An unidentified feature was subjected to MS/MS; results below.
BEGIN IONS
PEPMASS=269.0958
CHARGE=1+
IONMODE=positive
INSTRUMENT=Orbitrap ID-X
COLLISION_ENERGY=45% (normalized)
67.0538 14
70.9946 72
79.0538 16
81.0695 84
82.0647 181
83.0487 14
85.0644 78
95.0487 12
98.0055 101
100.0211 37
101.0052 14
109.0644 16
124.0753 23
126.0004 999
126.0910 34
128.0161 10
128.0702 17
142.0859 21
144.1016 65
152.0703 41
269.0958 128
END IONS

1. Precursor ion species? [M+H]+
2. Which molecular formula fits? C12H16N2O3S
3. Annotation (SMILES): Cc1ncsc1C(=O)N1CCC(CC(=O)O)CC1
